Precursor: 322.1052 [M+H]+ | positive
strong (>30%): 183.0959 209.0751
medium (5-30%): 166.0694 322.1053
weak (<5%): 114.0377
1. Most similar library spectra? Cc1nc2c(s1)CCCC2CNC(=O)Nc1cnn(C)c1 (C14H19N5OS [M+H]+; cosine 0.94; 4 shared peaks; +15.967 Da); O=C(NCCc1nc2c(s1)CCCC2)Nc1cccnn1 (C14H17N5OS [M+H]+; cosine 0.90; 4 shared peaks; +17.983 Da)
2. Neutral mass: 321.0970
3. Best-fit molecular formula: C15H19N3OS2
4. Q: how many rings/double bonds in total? 8
5. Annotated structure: Cc1nc2c(s1)CCCC2CNC(=O)Nc1cscc1C
6. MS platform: Bruker timsTOF Pro 2
7. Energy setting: 20 eV
8. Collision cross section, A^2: 174.5
